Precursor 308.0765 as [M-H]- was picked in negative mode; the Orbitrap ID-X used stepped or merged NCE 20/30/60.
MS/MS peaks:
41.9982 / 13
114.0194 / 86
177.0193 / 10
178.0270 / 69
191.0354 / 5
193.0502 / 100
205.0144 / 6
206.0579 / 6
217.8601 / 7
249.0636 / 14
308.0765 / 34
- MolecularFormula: C14H15NO7
- SMILES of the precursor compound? COc1c(O)c(C)cc2oc(NC(C)C(=O)O)c(O)c(=O)c12
